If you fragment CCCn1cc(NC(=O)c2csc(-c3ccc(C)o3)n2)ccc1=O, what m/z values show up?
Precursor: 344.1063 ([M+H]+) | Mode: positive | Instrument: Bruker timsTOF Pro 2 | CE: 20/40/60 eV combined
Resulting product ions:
344.1064 (100), 192.0119 (39), 120.0446 (26), 166.0325 (26), 137.0350 (21), 302.0595 (13), 124.0218 (12), 119.0243 (11), 164.0169 (5), 123.0140 (5), 284.0486 (4), 179.0818 (4), 285.0373 (4), 194.0078 (2)
Ion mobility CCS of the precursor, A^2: 188.9
